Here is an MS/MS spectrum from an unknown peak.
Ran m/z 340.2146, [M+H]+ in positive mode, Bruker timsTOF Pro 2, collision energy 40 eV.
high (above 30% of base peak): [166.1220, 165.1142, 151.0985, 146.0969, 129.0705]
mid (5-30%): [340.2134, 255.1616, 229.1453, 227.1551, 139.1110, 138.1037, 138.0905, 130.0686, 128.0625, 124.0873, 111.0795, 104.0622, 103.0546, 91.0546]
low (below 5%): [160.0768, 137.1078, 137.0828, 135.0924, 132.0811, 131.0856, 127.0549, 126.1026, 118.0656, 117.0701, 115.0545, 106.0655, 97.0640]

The [M+H]+ assignment implies a neutral mass of 340.2146 - 1.0073 = 339.2073 Da.
Got 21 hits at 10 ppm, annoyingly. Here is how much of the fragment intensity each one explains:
C16H26FN5O2 +0.8 ppm, 88%
C19H25N5O +4.2 ppm, 96%
C16H29N5OS -5.8 ppm, 88%
Most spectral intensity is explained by C19H25N5O; it sits at +4.2 ppm with RDBE 10.
Fragment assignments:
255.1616 C15H19N4+, loss of C4H7NO
165.1142 C8H13N4+, loss of C11H13NO
151.0985 C7H11N4+, loss of C12H15NO
146.0969 C10H12N+, loss of C9H14N4O
129.0705 C10H9+, loss of C9H17N5O
124.0873 C6H10N3+, loss of C13H16N2O
91.0546 C7H7+, loss of C12H19N5O; benzyl/tropylium
Bond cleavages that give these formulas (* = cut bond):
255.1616 *C(c1ccccc1)N1CCn2c(nnc2C(C)C)C1
165.1142 *N1CCn2c(nnc2C(C)C)C1
91.0546 *C(*)c1ccccc1
Candidate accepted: CC(C)c1nnc2n1CCN(C(C(=O)NC1CC1)c1ccccc1)C2, C19H25N5O.
